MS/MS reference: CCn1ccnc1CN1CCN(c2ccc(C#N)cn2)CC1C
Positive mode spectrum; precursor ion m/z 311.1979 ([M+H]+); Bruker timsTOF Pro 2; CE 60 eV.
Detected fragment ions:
(81.0452, 1000) = C4H5N2+
(109.0767, 672) = C6H9N2+
(103.0295, 416) = C6H3N2+
(186.1033, 379) = C11H12N3+
(144.0564, 153) = C8H6N3+
(146.0720, 140) = C8H8N3+
(158.0718, 136) = C9H8N3+
(132.0563, 62) = C7H6N3+
(120.0566, 62) = C6H6N3+
(171.0782, 57) = C10H9N3+
(130.0408, 49) = C7H4N3+
(119.0609, 48) = C7H7N2+
